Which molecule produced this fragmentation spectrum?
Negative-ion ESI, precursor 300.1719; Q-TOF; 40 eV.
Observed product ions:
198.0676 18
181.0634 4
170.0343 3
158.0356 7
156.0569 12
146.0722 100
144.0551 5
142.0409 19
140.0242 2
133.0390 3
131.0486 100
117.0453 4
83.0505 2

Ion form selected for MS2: [M-H]-
Note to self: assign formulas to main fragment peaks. 198.0676 C11H8N3O-; 158.0356 C8H4N3O-; 156.0569 C9H6N3-; 146.0722 C8H8N3-; 144.0551 C8H6N3-; 142.0409 C8H4N3-; 117.0453 C7H5N2-
What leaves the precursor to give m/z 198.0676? C6H14O
Give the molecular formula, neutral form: C17H23N3O2
double_bond_equivalents: 8
Resolved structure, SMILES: CCC(OC1CCCC1)C(=O)Nc1cc(C#N)ccc1NC
